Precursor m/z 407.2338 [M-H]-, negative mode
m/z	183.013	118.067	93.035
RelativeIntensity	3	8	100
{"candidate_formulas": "C25H32N2O3 (-0.5 ppm), C16H37N6O2PS (-6.3 ppm), C17H37ClN6OS (-6.7 ppm); 56 CHNOPSFCl formulas within 10 ppm", "formula": "C25H32N2O3", "rdbe": "11", "smiles": "CC(C)(C)C(=O)N1CCC(C(=O)NCc2ccc(COc3ccccc3)cc2)CC1", "instrument": "Bruker timsTOF Pro 2", "collision_energy": "60 eV", "ccs": "216.7"}
